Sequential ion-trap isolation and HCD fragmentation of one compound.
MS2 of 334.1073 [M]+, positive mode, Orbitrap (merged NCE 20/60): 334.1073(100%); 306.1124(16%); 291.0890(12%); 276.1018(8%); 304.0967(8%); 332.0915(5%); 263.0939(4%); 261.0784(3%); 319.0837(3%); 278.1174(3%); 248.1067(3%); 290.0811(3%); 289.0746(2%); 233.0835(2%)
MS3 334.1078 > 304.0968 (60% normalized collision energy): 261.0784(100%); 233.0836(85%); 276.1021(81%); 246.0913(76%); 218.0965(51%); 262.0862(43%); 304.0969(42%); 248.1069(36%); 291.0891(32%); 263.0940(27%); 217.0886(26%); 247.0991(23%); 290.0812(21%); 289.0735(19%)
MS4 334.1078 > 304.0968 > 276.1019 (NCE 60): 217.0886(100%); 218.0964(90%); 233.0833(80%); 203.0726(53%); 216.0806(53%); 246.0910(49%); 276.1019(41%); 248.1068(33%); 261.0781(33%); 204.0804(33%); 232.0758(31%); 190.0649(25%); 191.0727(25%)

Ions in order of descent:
C20H16NO4+ -(CH2O)-> C19H14NO3+ -(CO)-> C18H14NO2+
- What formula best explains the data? C20H16NO4+
- Structure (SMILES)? Cc1c2[n+](cc3c4c(ccc13)OCO4)CCc1cc3c(cc1-2)OCO3
- Common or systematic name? Corysamine
- Taxonomic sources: Stylophorum lasiocarpum, Stylophorum diphyllum, Corydalis solida, Corydalis nobilis
